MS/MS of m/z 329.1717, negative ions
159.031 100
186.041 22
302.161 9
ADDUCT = [M-H]-
CANDIDATE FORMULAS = C21H24F2O (-1.7 ppm), C11H23ClN10 (-1.8 ppm), C16H27FN2O2S (+3.8 ppm), C16H22N6O2 (-4.4 ppm), C15H29ClF2O3 (+5.0 ppm); 19 CHNOPSFCl formulas within 5 ppm
FORMULA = C16H22N6O2
PRECURSOR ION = C16H21N6O2-
SMILES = COCC1(C)CCN(C(=O)Nc2cnn(-c3ncccn3)c2)CC1
INSTRUMENT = Orbitrap ID-X
COLLISION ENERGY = NCE 45%
